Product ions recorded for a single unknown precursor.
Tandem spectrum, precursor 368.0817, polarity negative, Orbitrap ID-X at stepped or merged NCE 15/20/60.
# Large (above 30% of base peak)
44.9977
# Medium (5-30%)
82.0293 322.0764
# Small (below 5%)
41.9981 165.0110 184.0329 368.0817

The [M+HCOO]- assignment implies a neutral mass of 368.0817 - 44.9982 = 323.0835 Da.
Of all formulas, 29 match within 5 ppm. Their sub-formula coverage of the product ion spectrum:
C15H15ClFN3O2 -0.6 ppm, 100%
C13H11F2N5O3 +1.6 ppm, 100%
C10H12F3N5O4 -2.0 ppm, 100%
C10H16Cl2FN7 +2.1 ppm, 100%
C11H13F4N5S +2.2 ppm, 100%
Same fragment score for C15H15ClFN3O2 and C13H11F2N5O3; reported formula C15H15ClFN3O2 (error -0.6 ppm, RDBE 9).
MS2 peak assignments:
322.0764 C15H14ClFN3O2-, loss of formic acid from the adduct (CH2O2)
82.0293 C4H4NO-, loss of C12H12ClFN2O3
Product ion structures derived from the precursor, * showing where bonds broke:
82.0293 *c1cc(C)on1
So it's c1(C)cc(CNC(=O)NC2CC2c2ccc(Cl)c(F)c2)no1, which fits C15H15ClFN3O2.
